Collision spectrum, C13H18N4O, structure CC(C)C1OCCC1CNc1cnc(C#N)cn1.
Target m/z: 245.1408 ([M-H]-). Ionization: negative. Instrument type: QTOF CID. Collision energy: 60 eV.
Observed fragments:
65.015 18
90.010 22 C4N3-
92.026 100 C4H2N3-
117.021 69 C5HN4-
118.039 8 C6H4N3-
119.036 64 C5H3N4-
132.042 5
